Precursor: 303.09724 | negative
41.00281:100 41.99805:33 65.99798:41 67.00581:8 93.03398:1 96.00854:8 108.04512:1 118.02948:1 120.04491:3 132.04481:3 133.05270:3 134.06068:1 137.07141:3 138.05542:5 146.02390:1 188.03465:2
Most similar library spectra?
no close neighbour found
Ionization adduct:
[M-H]-
What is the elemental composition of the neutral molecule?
C15H16N2O5
Assign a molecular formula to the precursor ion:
C15H15N2O5-
Can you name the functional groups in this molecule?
carboxylic acid, amide, furan
SMILES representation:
CC(C)c1cc(C(=O)N2CCc3occc3C2C(=O)O)on1
Instrument:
Orbitrap ID-X
Which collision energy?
NCE 60%
